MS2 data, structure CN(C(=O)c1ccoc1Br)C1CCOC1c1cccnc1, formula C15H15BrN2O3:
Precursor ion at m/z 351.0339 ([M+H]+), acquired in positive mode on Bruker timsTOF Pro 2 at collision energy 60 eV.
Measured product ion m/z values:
77.0392 114
79.0422 126
80.0502 305
93.0583 95
93.0705 74
103.0542 170
110.0604 93
116.9337 209
120.0811 76
121.0654 155
130.0655 275
130.9130 289
131.0500 402
133.0524 113
148.0760 848
172.9236 999
CCS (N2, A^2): 169.0
